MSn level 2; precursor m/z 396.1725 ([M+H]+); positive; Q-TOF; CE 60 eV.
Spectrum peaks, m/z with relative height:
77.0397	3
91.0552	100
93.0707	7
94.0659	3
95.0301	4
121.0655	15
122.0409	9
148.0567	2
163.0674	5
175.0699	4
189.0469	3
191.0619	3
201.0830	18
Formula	C22H22FN3O3
Smiles	C1(c2cnn(-c3ccccc3F)c2)OCCC1C(=O)NCc1ccccc1OC
Name	(2S,3S)-2-[1-(2-fluorophenyl)-1H-pyrazol-4-yl]-N-[(2-methoxyphenyl)methyl]oxolane-3-carboxamide
